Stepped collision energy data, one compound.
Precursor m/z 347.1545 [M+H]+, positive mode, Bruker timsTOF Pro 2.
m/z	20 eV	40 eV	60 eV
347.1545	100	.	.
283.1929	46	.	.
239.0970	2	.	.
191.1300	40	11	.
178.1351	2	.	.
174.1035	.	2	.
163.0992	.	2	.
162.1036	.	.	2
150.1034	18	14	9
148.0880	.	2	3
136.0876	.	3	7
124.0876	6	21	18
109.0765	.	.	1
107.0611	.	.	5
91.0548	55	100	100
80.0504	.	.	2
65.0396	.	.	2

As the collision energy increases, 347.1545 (C17H23N4O2S+) gives way to 91.0548 (C7H7+) as the dominant ion.
Question: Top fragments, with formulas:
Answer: 191.1300 C10H15N4+, 150.1034 C8H12N3+, 124.0876 C6H10N3+, 91.0548 C7H7+
Question: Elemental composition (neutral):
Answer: C17H22N4O2S
Question: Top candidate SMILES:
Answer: Cc1cnc(N2CCN(S(=O)(=O)Cc3ccccc3)CC2)nc1C
